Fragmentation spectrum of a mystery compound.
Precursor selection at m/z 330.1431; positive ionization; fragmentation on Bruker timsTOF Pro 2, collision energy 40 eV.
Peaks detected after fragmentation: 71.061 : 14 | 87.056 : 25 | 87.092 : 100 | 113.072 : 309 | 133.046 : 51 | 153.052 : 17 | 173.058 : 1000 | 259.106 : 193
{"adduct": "[M+H]+", "formula": "C15H18F3N3O2", "name": "2-methyl-N-{[2-methyl-4-(trifluoromethyl)phenyl]methyl}-3-oxopiperazine-1-carboxamide", "smiles": "Cc1cc(C(F)(F)F)ccc1CNC(=O)N1CCNC(=O)C1C"}
